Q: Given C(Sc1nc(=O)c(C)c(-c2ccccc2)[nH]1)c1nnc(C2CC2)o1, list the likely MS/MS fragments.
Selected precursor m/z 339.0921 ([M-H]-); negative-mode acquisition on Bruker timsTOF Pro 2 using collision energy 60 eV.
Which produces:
m/e = 70.9837 95.9794 169.0415 183.0563 228.0368 229.0442
rel_int = 3 5 8 100 5 4
annotation = - [C3N2S-] [C10H5N2O-] [C11H7N2O-] - [C12H9N2OS-]
